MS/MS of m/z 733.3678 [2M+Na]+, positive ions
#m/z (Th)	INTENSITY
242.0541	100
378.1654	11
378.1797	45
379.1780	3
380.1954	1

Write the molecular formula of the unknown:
C20H25N3O3
Exercise: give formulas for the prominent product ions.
378.1797 C20H25N3NaO3+; 242.0541 C10H9N3NaO3+
Degrees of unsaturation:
10
Tentative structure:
CC1(C)C2CCC1(C)C(OC(=O)CCc1nc(-c3cccnc3)no1)C2
MS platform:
Bruker timsTOF Pro 2
Collision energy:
40 eV
Collision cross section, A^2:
266.4
